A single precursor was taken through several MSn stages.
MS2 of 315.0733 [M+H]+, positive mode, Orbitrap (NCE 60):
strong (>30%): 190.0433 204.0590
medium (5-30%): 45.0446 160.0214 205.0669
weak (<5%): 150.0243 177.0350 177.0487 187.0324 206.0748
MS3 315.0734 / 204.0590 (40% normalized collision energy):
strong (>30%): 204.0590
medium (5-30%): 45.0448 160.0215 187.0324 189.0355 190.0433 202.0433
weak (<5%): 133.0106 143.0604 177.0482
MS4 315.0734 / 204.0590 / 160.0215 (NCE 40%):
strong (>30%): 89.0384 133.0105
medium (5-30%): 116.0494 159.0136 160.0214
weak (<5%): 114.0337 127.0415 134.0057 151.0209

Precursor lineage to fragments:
C15H15N4S2+, minus C5H5NS gives C10H10N3S+, minus CH4N2 gives C9H6NS+
formula: C15H14N4S2
smiles: C(=NNc1ncnc2sc3c(c12)CCCC3)c1cccs1
